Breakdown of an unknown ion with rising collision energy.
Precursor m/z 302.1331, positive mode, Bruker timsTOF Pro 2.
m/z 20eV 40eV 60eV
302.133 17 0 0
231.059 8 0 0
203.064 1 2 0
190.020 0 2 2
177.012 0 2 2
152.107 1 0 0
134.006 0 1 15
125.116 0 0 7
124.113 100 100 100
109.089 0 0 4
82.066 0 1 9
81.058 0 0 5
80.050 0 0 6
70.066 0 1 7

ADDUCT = [M+H]+
FRAGMENTS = 134.006 C7H4NS+, 124.113 C8H14N+
FORMULA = C16H19N3OS
SMILES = O=C(Nc1nccc2sccc12)C(C1CC1)N1CCCC1
